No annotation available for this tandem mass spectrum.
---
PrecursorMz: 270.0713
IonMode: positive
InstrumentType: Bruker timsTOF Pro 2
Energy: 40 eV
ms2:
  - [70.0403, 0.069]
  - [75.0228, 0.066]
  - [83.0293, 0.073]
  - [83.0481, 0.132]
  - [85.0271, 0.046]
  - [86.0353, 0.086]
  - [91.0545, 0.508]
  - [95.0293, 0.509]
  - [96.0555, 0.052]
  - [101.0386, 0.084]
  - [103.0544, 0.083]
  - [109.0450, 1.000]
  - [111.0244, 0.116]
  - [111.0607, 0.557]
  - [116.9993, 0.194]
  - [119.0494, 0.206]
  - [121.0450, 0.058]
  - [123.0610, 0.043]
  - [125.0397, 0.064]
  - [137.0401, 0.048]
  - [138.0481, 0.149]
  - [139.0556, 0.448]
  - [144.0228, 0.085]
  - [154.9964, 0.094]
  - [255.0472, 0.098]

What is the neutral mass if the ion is [M+H]+? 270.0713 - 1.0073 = 269.0640 Da.
Filtering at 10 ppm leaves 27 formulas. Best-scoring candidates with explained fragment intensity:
C11H12FN3O2S +2.2 ppm, 100%
C13H13ClFNO2 +7.9 ppm, 98%
C12H13FNO3P +8.6 ppm, 98%
Top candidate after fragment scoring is C11H12FN3O2S at +2.2 ppm with RDBE 7.
Formulas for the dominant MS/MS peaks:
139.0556 C8H8FO+, loss of C3H5N3OS
119.0494 C8H7O+, loss of C3H6FN3OS
111.0607 C7H8F+, loss of C4H5N3O2S
111.0244 C6H4FO+, loss of C5H9N3OS
109.0450 C7H6F+, loss of C4H7N3O2S; fluorobenzyl
95.0293 C6H4F+, loss of C5H9N3O2S
91.0545 C7H7+, loss of C4H6FN3O2S
The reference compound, CS(=O)c1nncn1CCOc1ccc(F)cc1, has the formula C11H12FN3O2S.
